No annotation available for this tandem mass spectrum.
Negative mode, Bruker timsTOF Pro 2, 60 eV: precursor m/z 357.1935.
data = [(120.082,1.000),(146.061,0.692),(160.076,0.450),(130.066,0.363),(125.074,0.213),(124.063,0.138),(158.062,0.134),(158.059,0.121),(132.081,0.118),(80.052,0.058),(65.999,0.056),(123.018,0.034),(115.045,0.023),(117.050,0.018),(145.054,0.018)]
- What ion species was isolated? [M-H]-
- What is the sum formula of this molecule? C19H26N4O3
- Any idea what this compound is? 2-({[(2,3-dimethylphenyl)carbamoyl]methyl}(methyl)amino)-N-[3-(propan-2-yl)-1,2-oxazol-5-yl]acetamide
- Suggested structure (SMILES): Cc1cccc(NC(=O)CN(C)CC(=O)Nc2cc(C(C)C)no2)c1C
